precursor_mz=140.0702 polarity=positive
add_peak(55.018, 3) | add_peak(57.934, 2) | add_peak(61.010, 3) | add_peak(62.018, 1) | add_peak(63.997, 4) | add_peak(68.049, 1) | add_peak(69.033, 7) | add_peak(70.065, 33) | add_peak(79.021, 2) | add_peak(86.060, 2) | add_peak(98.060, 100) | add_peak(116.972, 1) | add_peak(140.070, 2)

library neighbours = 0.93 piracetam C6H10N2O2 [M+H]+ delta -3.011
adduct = [M+H-H2O]+
formula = C7H11NO3
precursor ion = C7H10NO2+
instrument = Orbitrap ID-X
collision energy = 30% (normalized)
